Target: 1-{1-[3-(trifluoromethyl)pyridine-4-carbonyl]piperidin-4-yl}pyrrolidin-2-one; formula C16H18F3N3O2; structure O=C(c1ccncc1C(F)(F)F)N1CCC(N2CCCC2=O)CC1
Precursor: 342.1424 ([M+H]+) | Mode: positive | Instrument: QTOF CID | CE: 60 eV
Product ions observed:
strong (>30%): 146.022 148.038
medium (5-30%): 82.066 124.077 128.032 174.017
weak (<5%): 86.061 96.082 101.021 119.011 126.016 131.025
CCS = 176.4
